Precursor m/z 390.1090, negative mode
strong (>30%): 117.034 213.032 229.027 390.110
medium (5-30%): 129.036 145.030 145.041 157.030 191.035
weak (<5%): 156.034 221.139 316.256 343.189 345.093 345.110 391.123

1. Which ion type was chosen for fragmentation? [M-H]-
2. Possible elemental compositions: C21H17N3O5 (-1.4 ppm), C14H14F5N7O (-4.4 ppm), C13H28Cl2N3O4P (-8.1 ppm); 139 CHNOPSFCl formulas within 10 ppm
3. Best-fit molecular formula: C21H17N3O5
4. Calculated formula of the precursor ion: C21H16N3O5-
5. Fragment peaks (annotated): 213.032 C11H5N2O3-, 129.036 C9H5O-, 117.034 C8H5O-
6. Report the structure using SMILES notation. CCCOc1ccc(-c2nonc2NC(=O)c2cc3ccccc3oc2=O)cc1
7. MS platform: Bruker timsTOF Pro 2
8. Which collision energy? 20/40/60 eV combined
9. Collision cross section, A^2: 199.7
